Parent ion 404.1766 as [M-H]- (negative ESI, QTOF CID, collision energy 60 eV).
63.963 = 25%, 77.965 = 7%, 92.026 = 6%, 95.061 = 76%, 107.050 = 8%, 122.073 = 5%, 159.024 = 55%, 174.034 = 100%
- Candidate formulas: C19H27N5O3S (+1.0 ppm), C13H33Cl2N7OS (-1.4 ppm), C16H26ClF2N7O (-4.1 ppm); 105 CHNOPSFCl formulas within 10 ppm
- Give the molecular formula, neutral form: C19H27N5O3S
- Main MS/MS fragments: 174.034 C5H8N3O2S-; 95.061 C5H7N2-; 63.963 O2S-
- Deduced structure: O=S(=O)(NCC(=O)NC1CCCN(Cc2ccccc2)C1)c1cn(C)c(C)n1
